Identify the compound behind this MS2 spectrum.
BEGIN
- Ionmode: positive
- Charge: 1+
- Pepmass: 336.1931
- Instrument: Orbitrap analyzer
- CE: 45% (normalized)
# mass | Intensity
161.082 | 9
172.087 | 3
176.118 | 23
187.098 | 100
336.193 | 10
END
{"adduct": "[M+H]+", "neutral_mass": "335.1858", "precursor_ion": "C18H22N7+", "formula": "C18H21N7", "rdbe": "12", "groups": "aniline nitrogen; piperazine; pyrazole; pyrimidine", "smiles": "Cc1nc(C2CC2)cc(N2CCN(c3nccn4nccc34)CC2)n1"}
